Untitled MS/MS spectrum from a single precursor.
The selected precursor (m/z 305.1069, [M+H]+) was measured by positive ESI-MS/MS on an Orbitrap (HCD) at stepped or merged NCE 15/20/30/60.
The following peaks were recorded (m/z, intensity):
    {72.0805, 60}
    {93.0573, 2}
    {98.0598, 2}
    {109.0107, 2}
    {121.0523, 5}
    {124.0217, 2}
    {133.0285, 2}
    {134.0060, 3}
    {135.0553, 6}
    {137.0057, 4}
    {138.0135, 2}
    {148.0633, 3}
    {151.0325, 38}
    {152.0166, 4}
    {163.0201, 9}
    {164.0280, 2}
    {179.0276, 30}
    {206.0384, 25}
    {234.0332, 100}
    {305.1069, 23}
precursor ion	C14H17N4O2S+
fragments	234.0332 C10H8N3O2S+; 206.0384 C9H8N3OS+; 121.0523 C7H7NO+; 72.0805 C4H10N+
neutral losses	C4H9N (pyrrolidine) to 234.0332
formula	C14H16N4O2S
rdbe	9
smiles	Cc1ccc(C(c2sc3ncnn3c2O)N2CCCC2)o1
